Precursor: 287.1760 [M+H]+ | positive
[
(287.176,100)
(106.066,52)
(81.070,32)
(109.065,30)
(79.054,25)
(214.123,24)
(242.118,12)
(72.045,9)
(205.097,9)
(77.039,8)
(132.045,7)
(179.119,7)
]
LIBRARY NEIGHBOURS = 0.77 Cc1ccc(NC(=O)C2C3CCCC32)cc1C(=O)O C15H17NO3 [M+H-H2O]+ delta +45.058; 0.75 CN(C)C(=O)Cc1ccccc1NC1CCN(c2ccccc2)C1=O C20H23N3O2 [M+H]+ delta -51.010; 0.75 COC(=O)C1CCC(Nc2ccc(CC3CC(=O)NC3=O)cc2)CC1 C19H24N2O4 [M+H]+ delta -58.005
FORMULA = C17H22N2O2
FRAGMENTS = 242.118 C15H16NO2+; 214.123 C14H16NO+; 205.097 C11H13N2O2+; 109.065 C7H9O+; 106.066 C7H8N+; 81.070 C6H9+; 79.054 C6H7+; 72.045 C3H6NO+
SMILES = CN(C)C(=O)Cc1ccc(NC(=O)C2C3CCCC32)cc1
INSTRUMENT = Bruker timsTOF Pro 2
COLLISION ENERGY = stepped 20/40/60 eV
CCS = 182.1
